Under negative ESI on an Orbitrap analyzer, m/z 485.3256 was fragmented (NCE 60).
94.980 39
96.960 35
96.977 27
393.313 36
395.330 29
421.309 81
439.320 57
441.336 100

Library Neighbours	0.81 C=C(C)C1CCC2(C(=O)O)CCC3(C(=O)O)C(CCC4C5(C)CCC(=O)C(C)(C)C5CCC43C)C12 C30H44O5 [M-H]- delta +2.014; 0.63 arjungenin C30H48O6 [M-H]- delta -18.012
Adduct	[M-H]-
Neutral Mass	486.3345
Formula	C30H46O5
Fragments	441.336 C29H45O3-; 439.320 C29H43O3-; 421.309 C29H41O2-; 395.330 C28H43O-; 393.313 C28H41O-
Class	Prenol lipids
Smiles	C=C(C)C1CCC2(C(=O)O)CCC3(C(=O)O)C(CCC4C5(C)CCC(O)C(C)(C)C5CCC43C)C12
Reported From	Heteropanax fragrans
